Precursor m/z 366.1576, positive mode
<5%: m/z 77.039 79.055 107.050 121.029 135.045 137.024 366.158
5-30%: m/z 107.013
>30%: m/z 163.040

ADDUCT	[M+H]+
FORMULA	C19H19N5O3
SMILES	CC(C)n1nnnc1-c1ccccc1NC(=O)c1cccc2c1OCCO2
INSTRUMENT	Bruker timsTOF Pro 2
COLLISION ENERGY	20/40/60 eV combined
